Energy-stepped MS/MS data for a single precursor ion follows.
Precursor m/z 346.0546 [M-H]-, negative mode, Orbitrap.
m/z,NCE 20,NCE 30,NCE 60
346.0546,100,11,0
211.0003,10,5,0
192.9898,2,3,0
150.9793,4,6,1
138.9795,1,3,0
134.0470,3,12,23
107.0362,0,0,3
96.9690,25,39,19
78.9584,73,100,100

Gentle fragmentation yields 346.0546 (C10H13N5O7P-) as the main ion, while stronger fragmentation makes 78.9584 (O3P-) the main ion.
Question: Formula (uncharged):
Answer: C10H14N5O7P
Question: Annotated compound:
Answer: 5'-adenylic acid
Question: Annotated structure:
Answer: Nc1ncnc2c1ncn2C1OC(COP(=O)(O)O)C(O)C1O
Question: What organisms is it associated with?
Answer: Homo sapiens, Caenorhabditis elegans, among others
